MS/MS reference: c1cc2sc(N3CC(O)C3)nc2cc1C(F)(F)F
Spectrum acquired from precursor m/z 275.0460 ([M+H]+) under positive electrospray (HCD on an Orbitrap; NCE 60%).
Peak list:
mz,intensity,formula
176.998,41,
184.003,121,C8H4F2NS+
203.001,25,C8H4F3NS+
204.009,691,C8H5F3NS+
231.020,999,C9H6F3N2S+
